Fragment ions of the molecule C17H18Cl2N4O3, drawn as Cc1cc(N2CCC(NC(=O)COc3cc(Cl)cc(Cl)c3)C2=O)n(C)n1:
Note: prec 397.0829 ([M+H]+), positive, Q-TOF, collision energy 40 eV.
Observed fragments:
112.088/5.1% <C5H10N3+>
124.087/82.9% <C6H10N3+>
136.088/13.0% <C7H10N3+>
138.067/8.5% <C6H8N3O+>
150.103/21.6% <C8H12N3+>
165.114/4.3% <C8H13N4+>
174.972/5.8% <C7H5Cl2O+>
178.098/14.8% <C9H12N3O+>
193.109/100.0% <C9H13N4O+>
207.124/7.5% <C10H15N4O+>
221.103/5.5% <C10H13N4O2+>
236.126/4.8%
397.085/27.3% <C17H19Cl2N4O3+>
Ion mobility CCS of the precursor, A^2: 198.5
